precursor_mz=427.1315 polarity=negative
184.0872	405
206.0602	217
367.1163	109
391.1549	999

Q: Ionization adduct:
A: [M+Cl]-
Q: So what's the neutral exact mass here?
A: 392.1637
Q: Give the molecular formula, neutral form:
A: C25H20N4O
Q: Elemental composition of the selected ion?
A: C25H20ClN4O-
Q: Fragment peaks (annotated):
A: 391.1549 C25H19N4O-; 206.0602 C14H8NO-; 184.0872 C11H10N3-
Q: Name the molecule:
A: TrkA-IN-1
Q: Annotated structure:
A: Cc1ncc(NC(=O)NC2c3ccccc3-c3ccccc32)c(-c2ccccc2)n1
Q: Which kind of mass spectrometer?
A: Orbitrap ID-X
Q: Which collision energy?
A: NCE 20%
